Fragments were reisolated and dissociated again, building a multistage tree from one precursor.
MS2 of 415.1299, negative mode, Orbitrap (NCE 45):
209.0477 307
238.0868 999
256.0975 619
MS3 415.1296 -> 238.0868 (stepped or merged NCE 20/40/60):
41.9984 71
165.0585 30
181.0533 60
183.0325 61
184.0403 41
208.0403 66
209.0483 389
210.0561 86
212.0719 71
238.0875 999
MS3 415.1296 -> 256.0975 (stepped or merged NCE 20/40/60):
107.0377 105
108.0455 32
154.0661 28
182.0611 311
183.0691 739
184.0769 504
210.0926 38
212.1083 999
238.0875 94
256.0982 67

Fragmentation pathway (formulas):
C24H19N2O5- -(C9H7NO3)-> C15H12NO2-
C24H19N2O5- -(C9H5NO2)-> C15H14NO3-
Question: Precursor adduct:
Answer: [M-H]-
Question: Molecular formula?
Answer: C24H20N2O5
Question: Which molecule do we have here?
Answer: N-(1,3-BENZODIOXOL-5-YLMETHYL)-10-ETHYL-11-OXO-10,11-DIHYDRODIBENZO[B,F][1,4]OXAZEPINE-8-CARBOXAMIDE
Question: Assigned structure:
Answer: CCN1C(=O)c2ccccc2Oc2ccc(C(=O)NCc3ccc4c(c3)OCO4)cc21
